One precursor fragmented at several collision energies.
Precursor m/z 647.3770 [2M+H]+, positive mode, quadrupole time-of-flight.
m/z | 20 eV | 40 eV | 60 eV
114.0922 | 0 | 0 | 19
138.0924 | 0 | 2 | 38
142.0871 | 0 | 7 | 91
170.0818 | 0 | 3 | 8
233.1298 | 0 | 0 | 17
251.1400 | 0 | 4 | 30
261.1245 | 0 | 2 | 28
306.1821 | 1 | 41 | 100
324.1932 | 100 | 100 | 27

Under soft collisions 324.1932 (C16H26N3O4+) leads; under hard collisions 306.1821 (C16H24N3O3+) leads.
What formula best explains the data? C16H25N3O4
Any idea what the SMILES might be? C1CC(C(=O)N(C)C)OC1C(=O)NC1CCC(=O)NC12CCC2
Name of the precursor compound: (2R,5S)-N2,N2-dimethyl-N5-{6-oxo-5-azaspiro[3.5]nonan-9-yl}oxolane-2,5-dicarboxamide
